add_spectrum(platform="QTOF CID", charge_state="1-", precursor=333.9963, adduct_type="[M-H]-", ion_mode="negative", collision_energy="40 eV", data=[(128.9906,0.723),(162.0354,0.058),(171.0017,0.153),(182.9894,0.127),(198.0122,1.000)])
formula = C12H11ClFNO5S
smiles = O=C(O)C1CS(=O)(=O)CCN1C(=O)c1ccc(F)c(Cl)c1
name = 4-(3-chloro-4-fluorobenzoyl)-1,1-dioxo-1lambda6-thiomorpholine-3-carboxylic acid
